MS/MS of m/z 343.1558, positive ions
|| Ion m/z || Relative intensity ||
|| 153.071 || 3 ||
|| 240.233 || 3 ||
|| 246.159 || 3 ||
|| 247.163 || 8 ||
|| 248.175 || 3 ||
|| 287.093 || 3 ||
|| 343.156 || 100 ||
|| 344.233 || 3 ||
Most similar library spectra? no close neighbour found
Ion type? [M+Na]+
Candidate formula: C16H24N4OS
Inferred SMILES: Cc1csc(C(C)(C)NC(=O)c2cc(C)n(C(C)(C)C)n2)n1
Which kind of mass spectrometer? Orbitrap ID-X
CE: NCE 20%
